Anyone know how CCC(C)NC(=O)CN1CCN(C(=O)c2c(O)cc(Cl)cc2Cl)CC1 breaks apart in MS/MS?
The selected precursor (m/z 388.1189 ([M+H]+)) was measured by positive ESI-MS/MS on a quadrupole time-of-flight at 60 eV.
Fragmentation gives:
intense [above 30% of base peak]: m/z 99.092
moderate [5-30%]: m/z 188.951 / 70.066 / 132.961 / 84.068
